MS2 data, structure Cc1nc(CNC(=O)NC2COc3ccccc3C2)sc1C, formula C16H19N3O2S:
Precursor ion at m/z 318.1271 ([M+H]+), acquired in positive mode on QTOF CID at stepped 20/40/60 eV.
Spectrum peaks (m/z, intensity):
peak_mz: 126.0379 169.0438 143.0644 86.0192 70.9959 105.0703 318.1279 85.0114
abundance: 100 21 21 14 4 3 3 3
